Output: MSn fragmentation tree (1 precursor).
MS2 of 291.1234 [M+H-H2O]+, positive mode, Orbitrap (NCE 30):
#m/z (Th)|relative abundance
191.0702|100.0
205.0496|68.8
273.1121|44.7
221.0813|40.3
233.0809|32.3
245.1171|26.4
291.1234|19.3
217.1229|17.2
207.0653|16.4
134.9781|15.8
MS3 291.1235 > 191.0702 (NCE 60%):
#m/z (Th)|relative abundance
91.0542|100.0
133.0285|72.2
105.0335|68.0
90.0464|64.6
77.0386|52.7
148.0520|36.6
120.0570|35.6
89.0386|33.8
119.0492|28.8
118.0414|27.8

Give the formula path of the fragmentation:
C16H19O5+ -(C5H8O2)-> C11H11O3+
Q: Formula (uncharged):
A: C16H20O6
Q: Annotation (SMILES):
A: c1c(OC)cc(OC)c2c(=O)oc(CC(O)CC(C)O)cc12
